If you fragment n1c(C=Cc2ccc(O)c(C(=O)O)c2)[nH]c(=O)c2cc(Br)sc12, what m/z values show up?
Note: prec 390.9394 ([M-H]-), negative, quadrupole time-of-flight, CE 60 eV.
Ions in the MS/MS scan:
high: 144.0462 | mid: 78.9202 [Br-]	93.0356 [C6H5O-]
Collision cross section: 181.1
